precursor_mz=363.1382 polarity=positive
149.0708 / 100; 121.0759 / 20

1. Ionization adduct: [M+H]+
2. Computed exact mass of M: 362.1310
3. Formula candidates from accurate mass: C18H20ClFN4O (-0.1 ppm), C14H25ClF2O6 (+0.4 ppm), C16H25ClFN2O2P (-4.7 ppm); 52 CHNOPSFCl formulas within 5 ppm
4. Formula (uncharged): C18H20ClFN4O
5. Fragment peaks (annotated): 149.0708 C8H9N2O+; 121.0759 C7H9N2+
6. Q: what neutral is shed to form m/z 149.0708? C10H12ClFN2
7. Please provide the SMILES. Cn1ncc(C(=O)NC2CCN(c3ccc(Cl)c(F)c3)C2)c1C1CC1
8. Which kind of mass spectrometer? Orbitrap ID-X
9. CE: 30% (normalized)
